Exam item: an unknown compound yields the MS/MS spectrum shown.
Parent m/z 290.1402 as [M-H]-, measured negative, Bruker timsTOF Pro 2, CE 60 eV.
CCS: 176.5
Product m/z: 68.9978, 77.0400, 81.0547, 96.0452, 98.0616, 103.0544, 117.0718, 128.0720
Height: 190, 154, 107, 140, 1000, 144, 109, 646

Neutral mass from [M-H]-: 290.1402 + 1.0073 = 291.1475 Da.
Mass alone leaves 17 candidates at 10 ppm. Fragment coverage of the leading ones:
C9H21N7O2S -0.9 ppm, 96%
C16H21NO4 +1.4 ppm, 96%
C10H22N5O3P +5.0 ppm, 96%
C9H18FN7O3 +6.7 ppm, 96%
C14H20F3NO2 +9.8 ppm, 96%
Parsimony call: C16H21NO4 (+1.4 ppm, RDBE 7) beats C9H21N7O2S, which covers the fragments equally but needs more heteroatom kinds.
Consistent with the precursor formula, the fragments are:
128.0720 C6H10NO2-, loss of C10H10O2
117.0718 C9H9-, loss of C7H11NO4
103.0544 C8H7-, loss of C8H13NO4
98.0616 C5H8NO-, loss of C11H12O3
96.0452 C5H6NO-, loss of C11H14O3
77.0400 C6H5-, loss of C10H15NO4
68.9978 C3HO2-, loss of C13H19NO2
Record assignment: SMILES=O=C(O)C(CNC(=O)C1CCCOC1)Cc1ccccc1; formula=C16H21NO4
